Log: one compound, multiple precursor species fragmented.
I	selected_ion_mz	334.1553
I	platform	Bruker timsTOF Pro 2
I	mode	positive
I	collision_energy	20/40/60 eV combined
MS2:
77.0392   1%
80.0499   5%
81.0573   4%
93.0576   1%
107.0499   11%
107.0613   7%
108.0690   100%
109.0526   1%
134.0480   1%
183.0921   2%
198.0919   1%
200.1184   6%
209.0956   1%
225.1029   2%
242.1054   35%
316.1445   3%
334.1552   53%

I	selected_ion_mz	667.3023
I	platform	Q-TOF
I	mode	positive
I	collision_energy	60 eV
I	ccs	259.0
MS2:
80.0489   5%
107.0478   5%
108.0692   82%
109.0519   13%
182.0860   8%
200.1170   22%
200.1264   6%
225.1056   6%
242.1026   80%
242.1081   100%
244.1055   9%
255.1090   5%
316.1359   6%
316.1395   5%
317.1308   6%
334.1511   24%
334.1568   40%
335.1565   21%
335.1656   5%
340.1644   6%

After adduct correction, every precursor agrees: 333.1480 from 334.1553 as [M+H]+, 333.1475 from 667.3023 as [2M+H]+.
Anyone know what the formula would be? C20H19N3O2
Main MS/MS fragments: from the [M+H]+ precursor, 242.1054 C14H14N2O2+, 200.1184 C12H14N3+, 108.0690 C6H8N2+, 107.0613 C6H7N2+, 107.0499 C7H7O+
Proposed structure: O=C(Cc1cccc(O)c1)Nc1ccc(NCc2ccccn2)cc1
